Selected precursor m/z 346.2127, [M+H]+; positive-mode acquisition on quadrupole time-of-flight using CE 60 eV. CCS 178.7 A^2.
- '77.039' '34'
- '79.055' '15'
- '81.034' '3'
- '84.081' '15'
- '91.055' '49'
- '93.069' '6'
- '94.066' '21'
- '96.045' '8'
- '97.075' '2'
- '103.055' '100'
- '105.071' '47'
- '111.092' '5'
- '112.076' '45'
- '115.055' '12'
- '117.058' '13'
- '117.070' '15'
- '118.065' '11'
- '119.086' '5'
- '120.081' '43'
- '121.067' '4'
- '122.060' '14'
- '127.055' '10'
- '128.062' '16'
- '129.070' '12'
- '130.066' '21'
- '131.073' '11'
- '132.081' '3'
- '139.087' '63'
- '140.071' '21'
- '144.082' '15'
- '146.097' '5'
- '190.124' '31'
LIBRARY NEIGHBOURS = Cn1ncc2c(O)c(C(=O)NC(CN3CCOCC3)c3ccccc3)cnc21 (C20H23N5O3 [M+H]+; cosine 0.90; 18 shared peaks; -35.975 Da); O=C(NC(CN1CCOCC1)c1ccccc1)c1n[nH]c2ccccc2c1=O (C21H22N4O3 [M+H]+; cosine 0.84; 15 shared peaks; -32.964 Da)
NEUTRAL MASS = 345.2052
FORMULA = C19H27N3O3
FRAGMENTS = 139.087 C7H11N2O+; 112.076 C6H10NO+; 105.071 C8H9+; 103.055 C8H7+; 91.055 C7H7+
DIAGNOSTIC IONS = 91.055 = benzyl/tropylium, 77.039 = phenyl
SMILES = CN1CCC(C(=O)NC(CN2CCOCC2)c2ccccc2)CC1=O
